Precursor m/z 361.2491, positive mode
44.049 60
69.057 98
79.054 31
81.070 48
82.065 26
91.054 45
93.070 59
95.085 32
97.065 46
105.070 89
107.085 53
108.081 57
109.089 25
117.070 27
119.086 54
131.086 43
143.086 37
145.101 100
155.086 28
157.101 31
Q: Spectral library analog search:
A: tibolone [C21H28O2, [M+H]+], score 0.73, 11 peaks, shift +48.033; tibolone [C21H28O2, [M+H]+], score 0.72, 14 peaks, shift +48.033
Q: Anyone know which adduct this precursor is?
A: [M+H]+
Q: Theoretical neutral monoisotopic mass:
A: 360.2413
Q: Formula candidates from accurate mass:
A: C14H32N8OS (-0.4 ppm), C21H32N2O3 (+1.5 ppm), C11H30F2N8O3 (+2.6 ppm), C15H33N6O2P (+4.3 ppm); 9 CHNOPSFCl formulas within 5 ppm
Q: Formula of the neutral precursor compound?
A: C21H32N2O3
Q: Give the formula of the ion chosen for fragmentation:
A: C21H33N2O3+
Q: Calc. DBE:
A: 7
Q: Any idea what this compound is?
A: Istaroxime
Q: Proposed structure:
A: C1(=O)CC2C3CCC(=O)C3(C)CCC2C2(C)CCC(=NOCCN)CC12
Q: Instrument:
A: Orbitrap ID-X
Q: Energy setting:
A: 60% (normalized)
